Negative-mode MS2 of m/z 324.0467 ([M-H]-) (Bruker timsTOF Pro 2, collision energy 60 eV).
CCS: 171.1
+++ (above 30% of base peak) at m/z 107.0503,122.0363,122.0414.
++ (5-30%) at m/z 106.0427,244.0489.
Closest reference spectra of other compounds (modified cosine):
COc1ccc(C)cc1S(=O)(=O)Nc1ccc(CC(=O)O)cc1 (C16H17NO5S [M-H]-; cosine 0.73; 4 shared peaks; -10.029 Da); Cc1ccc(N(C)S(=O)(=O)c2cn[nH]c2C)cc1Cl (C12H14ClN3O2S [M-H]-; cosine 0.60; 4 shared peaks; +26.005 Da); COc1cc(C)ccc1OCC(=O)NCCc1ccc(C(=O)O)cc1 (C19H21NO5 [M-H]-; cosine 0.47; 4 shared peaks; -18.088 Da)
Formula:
C15H16ClNO3S
What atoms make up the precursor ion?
C15H15ClNO3S-
Structure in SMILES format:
COc1ccc(C)cc1S(=O)(=O)Nc1cccc(Cl)c1C
